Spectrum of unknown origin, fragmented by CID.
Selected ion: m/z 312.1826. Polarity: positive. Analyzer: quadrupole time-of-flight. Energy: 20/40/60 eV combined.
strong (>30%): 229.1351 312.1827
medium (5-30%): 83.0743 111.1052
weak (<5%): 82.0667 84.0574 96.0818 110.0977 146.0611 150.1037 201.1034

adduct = [M+H]+
formula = C17H21N5O
smiles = Cc1nc(C2CCCCN2CCOc2ccccc2C#N)n[nH]1
name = 2-{2-[2-(5-methyl-1H-1,2,4-triazol-3-yl)piperidin-1-yl]ethoxy}benzonitrile
